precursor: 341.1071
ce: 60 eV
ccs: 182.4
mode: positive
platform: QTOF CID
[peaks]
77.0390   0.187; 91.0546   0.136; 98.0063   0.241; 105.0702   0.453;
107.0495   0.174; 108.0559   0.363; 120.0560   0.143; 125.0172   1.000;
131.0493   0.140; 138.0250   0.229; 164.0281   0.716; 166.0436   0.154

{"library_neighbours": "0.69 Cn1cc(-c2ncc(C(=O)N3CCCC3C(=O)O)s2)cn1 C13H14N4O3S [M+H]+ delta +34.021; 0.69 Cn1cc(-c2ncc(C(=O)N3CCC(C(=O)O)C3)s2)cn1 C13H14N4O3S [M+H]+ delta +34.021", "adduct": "[M+H]+", "candidate_formulas": "C17H16N4O2S (+1.3 ppm), C16H21ClN2O2S (-4.1 ppm), C10H19F3O9 (+5.0 ppm); 88 CHNOPSFCl formulas within 10 ppm", "formula": "C17H16N4O2S", "smiles": "Cn1cc(-c2ncc(C(=O)N3CCOc4ccccc4C3)s2)cn1", "name": "4-[2-(1-methyl-1H-pyrazol-4-yl)-1,3-thiazole-5-carbonyl]-2,3,4,5-tetrahydro-1,4-benzoxazepine"}
